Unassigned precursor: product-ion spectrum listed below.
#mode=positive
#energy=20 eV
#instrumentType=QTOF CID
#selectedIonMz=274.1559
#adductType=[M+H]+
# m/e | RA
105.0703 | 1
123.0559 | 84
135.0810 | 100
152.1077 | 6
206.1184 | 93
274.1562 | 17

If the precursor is [M+H]+, then M = 274.1559 - 1.0073 = 273.1486 Da.
14 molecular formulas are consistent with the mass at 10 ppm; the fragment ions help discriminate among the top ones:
C12H20FN3O3 -0.9 ppm, 67%
C15H19N3O2 +3.3 ppm, 100%
C8H16FN9O +8.9 ppm, 67%
C12H23N3O2S -9.1 ppm, 67%
Since C15H19N3O2 explains more fragment intensity than any rival, it was chosen (+3.3 ppm, RDBE 8).
Going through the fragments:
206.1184 C12H16NO2+, loss of C3H4N2
152.1077 C9H14NO+, loss of C6H6N2O
135.0810 C9H11O+, loss of C6H9N3O
123.0559 C6H7N2O+, loss of C9H13NO
Substructure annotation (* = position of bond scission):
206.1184 *CCC(=O)NCCc1ccc(OC)cc1
152.1077 *NCCc1ccc(OC)cc1
135.0810 *CCc1ccc(OC)cc1
123.0559 *C(=O)CCn1cccn1
Solution: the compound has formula C15H19N3O2 and SMILES COc1ccc(CCNC(=O)CCn2cccn2)cc1.
